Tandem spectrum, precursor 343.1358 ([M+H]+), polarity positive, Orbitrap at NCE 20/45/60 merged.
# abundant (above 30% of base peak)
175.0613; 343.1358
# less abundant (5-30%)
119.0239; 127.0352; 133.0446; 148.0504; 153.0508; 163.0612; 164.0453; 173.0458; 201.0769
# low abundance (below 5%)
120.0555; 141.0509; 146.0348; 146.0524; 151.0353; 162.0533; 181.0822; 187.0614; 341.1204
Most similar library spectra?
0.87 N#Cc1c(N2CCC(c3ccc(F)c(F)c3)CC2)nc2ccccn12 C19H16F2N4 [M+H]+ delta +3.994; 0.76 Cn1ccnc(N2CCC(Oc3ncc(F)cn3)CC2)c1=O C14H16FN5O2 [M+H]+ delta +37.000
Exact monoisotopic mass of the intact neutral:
342.1292
Which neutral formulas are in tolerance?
C18H24F2S2 (-0.7 ppm), C14H21F3O6 (-1.5 ppm), C17H20F2O5 (+1.9 ppm), C18H16F2N4O (-2.0 ppm), C13H28ClN2O2PS (-3.6 ppm); 33 CHNOPSFCl formulas within 5 ppm
Predicted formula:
C18H16F2N4O
Peak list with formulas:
201.0769 C10H9N4O+, 175.0613 C8H7N4O+, 153.0508 C9H7F2+, 148.0504 C7H6N3O+, 127.0352 C7H5F2+
Canonical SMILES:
O=c1[nH]cnc2c(N3CCC(c4ccc(F)c(F)c4)CC3)nccc12
